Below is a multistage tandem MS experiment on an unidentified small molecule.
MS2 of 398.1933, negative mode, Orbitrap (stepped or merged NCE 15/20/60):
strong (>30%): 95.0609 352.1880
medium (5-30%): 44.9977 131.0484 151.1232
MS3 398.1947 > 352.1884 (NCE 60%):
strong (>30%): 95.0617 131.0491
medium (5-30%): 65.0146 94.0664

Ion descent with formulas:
C19H24N7O3- -(CH2O2)-> C18H22N7O-
Question: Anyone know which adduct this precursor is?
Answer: [M+HCOO]-
Question: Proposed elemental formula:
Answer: C18H23N7O
Question: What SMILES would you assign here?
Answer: CCc1c(C(=O)Nc2cccc(-c3nnnn3C)c2)cnn1C(C)(C)C
